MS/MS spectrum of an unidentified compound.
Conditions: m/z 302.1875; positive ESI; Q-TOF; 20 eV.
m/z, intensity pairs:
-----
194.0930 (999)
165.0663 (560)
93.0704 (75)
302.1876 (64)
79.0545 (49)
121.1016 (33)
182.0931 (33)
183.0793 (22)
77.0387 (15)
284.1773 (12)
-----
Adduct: [M+H]+
Formula: C17H23N3O2
Smiles: Cc1nn(C)c(=O)c(C(=O)N2CC(C3CC3)C2C2CC2)c1C
